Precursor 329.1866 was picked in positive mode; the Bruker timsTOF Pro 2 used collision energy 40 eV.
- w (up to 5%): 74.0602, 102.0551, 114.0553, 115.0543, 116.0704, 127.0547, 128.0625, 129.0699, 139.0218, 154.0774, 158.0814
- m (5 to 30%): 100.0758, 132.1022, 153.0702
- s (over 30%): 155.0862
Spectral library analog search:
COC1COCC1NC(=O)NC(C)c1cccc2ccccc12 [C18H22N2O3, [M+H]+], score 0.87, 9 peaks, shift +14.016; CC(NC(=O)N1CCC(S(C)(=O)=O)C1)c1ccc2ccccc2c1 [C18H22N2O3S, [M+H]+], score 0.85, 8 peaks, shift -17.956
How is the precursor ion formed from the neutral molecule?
[M+H]+
Candidate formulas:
C19H24N2O3 (+1.9 ppm), C18H29ClO3 (-3.7 ppm), C12H29N2O6P (+9.1 ppm); 37 CHNOPSFCl formulas within 10 ppm
Which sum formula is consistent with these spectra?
C19H24N2O3
Give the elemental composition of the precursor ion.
C19H25N2O3+
Hallmark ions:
100.0758 = methylene-morpholinium
Compound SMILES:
COCC1CN(C(=O)NC(C)c2cccc3ccccc23)CCO1
